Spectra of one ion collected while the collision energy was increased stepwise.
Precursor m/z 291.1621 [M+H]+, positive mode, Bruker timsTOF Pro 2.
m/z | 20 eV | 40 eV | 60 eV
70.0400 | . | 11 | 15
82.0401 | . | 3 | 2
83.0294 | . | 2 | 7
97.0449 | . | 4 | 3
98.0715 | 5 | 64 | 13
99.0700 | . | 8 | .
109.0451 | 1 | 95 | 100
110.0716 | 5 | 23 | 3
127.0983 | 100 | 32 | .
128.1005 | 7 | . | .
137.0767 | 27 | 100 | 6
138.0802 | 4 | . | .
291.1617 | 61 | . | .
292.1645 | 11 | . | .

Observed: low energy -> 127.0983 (C5H11N4+) base peak; high energy -> 109.0451 (C7H6F+) base peak.
{"formula": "C15H19FN4O", "smiles": "CCn1cnnc1CNC(=O)C(C)(C)c1ccc(F)cc1"}
